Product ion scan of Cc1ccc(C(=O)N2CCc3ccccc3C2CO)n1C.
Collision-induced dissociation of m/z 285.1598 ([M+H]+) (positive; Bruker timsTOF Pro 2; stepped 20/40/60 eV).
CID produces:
| m/z | rel. int. | ion |
|---|---|---|
| 122.061 | 100 | C7H8NO+ |
| 146.097 | 9 | C10H12N+ |
| 94.066 | 7 | C6H8N+ |
| 285.160 | 3 | C17H21N2O2+ |
| 129.071 | 2 | C10H9+ |
| 96.081 | 2 | C6H10N+ |
| 119.086 | 2 | C9H11+ |
CCS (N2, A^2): 165.6
